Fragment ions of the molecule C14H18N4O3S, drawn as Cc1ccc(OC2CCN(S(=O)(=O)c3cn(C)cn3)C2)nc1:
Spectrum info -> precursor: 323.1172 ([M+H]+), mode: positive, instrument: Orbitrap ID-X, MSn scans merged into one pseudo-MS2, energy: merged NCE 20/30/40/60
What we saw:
above 30% of base peak: 162.091 [C10H12NO+] 163.017 214.064 [C8H12N3O2S+] 323.117 [C14H19N4O3S+]. 5-30%: 42.034 [C2H4N+] 65.038 68.049 [C4H6N+] 69.057 [C4H7N+] 81.045 [C4H5N2+] 86.006 [C3H4NS+] 101.017 [C3H5N2S+] 110.060 [C6H8NO+] 113.017 129.012 [C4H5N2OS+] 131.027 150.103.
